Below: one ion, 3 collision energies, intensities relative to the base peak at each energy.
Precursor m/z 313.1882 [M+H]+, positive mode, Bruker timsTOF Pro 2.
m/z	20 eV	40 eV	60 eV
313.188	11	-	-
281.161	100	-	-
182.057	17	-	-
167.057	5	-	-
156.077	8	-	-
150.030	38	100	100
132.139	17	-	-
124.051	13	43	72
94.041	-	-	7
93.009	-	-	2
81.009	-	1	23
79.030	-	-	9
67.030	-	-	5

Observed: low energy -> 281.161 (C13H21N4O3+) base peak; high energy -> 150.030 (C6H4N3O2+) base peak.
1. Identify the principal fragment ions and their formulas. 281.161 C13H21N4O3+, 182.057 C7H8N3O3+, 150.030 C6H4N3O2+, 132.139 C7H18NO+, 124.051 C5H6N3O+, 81.009 C3HN2O+
2. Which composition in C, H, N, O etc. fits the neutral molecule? C14H24N4O4
3. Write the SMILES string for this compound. COC(=O)c1cc(NC(=O)NC(CO)CC(C)(C)C)n(C)n1
4. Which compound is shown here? methyl 5-{[(1-hydroxy-4,4-dimethylpentan-2-yl)carbamoyl]amino}-1-methyl-1H-pyrazole-3-carboxylate
